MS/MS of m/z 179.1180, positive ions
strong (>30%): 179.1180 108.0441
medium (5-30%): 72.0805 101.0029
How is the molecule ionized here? [M+H]+
Exact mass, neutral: 178.1106
Possible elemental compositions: C10H14N2O (+0.6 ppm)
Neutral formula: C10H14N2O
Write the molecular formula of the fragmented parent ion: C10H15N2O+
Ring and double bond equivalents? 5
Contained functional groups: amide, pyridine
Which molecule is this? Nikethamide
Can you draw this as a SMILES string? C(=O)(c1cccnc1)N(CC)CC
MS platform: Orbitrap ID-X
CE: NCE 20
